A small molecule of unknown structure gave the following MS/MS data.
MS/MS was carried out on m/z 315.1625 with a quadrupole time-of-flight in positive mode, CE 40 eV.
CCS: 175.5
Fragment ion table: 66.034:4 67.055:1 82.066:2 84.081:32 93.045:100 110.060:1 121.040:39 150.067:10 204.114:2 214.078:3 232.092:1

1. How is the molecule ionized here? [M+H]+
2. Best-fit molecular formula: C17H19FN4O
3. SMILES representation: Cc1cnc(C(=O)N2CCC(Nc3ccc(F)cc3)CC2)cn1
